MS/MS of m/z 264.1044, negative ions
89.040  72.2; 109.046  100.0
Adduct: [M-H]-
Neutral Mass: 265.1114
Formula: C14H16FNO3
Precursor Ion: C14H15FNO3-
Fragments: 109.046 C7H6F-; 89.040 C7H5-
Smiles: Cc1ccc(C(=O)N2CCC(C)(C(=O)O)C2)c(F)c1
Name: 1-(2-fluoro-4-methylbenzoyl)-3-methylpyrrolidine-3-carboxylic acid
Instrument: Bruker timsTOF Pro 2
Collision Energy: 40 eV
Ccs: 166.6
